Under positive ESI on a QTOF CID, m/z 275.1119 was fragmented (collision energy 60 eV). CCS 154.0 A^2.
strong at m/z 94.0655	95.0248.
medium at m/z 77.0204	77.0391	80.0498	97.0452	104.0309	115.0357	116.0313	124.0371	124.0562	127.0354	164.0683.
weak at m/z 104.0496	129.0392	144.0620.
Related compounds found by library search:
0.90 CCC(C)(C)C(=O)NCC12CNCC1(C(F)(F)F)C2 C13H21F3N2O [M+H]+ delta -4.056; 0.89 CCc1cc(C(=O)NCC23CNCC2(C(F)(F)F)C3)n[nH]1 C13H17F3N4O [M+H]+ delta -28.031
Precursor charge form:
[M+H]+
Assigned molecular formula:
C11H13F3N4O
Functional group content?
amide, secondary amine, piperidine, pyrrolidine, pyrazole, trifluoromethyl
Deduced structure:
O=C(NCC12CNCC1(C(F)(F)F)C2)c1ccn[nH]1
Proposed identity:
rac-N-{[(1R,5S)-5-(trifluoromethyl)-3-azabicyclo[3.1.0]hexan-1-yl]methyl}-1H-pyrazole-5-carboxamide
